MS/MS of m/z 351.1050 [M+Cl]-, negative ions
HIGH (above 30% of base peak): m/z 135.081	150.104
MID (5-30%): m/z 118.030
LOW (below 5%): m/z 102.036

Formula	C16H20N4OS
Fragments	150.104 C8H12N3-, 102.036 C7H4N-
Smiles	Cn1nc2c(c1NC(=O)CSCc1ccccn1)CCCC2
Instrument	Bruker timsTOF Pro 2
Collision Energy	60 eV
Ccs	183.8
